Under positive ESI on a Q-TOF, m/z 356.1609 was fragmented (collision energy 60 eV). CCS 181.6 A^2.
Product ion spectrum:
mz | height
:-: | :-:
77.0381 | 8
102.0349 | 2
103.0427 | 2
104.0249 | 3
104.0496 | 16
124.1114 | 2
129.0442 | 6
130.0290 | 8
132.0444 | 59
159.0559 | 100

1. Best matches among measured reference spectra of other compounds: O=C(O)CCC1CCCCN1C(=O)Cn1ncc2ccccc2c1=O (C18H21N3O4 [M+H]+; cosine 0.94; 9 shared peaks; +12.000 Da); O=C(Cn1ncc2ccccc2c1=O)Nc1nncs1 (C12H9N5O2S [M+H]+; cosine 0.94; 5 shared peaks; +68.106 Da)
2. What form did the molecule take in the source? [M+H]+
3. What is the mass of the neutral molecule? 355.1532
4. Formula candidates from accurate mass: C19H21N3O4 (+1.2 ppm), C12H18F5N7 (-2.1 ppm), C14H27F2N3OS2 (-7.7 ppm); 60 CHNOPSFCl formulas within 10 ppm
5. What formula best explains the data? C19H21N3O4
6. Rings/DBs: 11
7. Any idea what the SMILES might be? O=C(O)C1CC2CCCCC2N1C(=O)Cn1ncc2ccccc2c1=O
